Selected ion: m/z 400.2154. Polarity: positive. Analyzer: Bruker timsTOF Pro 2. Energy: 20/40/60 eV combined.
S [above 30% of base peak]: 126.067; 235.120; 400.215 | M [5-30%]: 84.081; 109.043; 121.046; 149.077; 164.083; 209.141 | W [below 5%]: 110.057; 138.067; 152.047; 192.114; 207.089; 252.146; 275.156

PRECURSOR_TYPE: [M+H]+
Formula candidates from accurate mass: C18H35F2NO2S2 (+1.0 ppm), C13H28ClF2N9O (+2.0 ppm), C21H26FN5O2 (+2.7 ppm); 61 CHNOPSFCl formulas within 10 ppm
Give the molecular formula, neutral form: C21H26FN5O2
Fragment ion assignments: 252.146 C11H18N5O2+; 235.120 C11H15N4O2+; 207.089 C9H11N4O2+; 149.077 C10H10F+; 121.046 C8H6F+; 84.081 C5H10N+
Product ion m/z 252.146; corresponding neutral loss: C10H9F
Degree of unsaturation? 11
Contained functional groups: methoxy; urea; benzene ring; piperidine; pyrimidine; aryl fluoride
Report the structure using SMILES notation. COc1ccnc(NC2CCN(C(=O)NCC3(c4ccc(F)cc4)CC3)CC2)n1
